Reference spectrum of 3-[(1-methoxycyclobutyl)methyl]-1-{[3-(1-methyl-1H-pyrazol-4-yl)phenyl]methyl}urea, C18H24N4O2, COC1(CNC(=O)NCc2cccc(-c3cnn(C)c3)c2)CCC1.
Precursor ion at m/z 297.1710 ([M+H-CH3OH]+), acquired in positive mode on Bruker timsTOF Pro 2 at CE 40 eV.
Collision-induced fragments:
171.0929 100
84.0808 27
67.0547 18
214.0984 17
155.0616 16
103.0545 15
130.0655 10
156.0688 9
144.0796 8
143.0745 5
Ion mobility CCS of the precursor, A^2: 175.8
